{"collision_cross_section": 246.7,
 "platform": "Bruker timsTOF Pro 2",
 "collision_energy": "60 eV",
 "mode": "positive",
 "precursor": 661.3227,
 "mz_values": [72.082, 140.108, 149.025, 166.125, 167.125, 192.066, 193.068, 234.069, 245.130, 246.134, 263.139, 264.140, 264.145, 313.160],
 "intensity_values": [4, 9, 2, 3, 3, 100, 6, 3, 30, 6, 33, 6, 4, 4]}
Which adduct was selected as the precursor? [2M+H]+
Neutral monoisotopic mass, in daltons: 330.1580
Identify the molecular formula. C18H22N2O4
Compound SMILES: CC1(C)CN(C(=O)C2CC2)CCN1C(=O)c1cccc(C(=O)O)c1
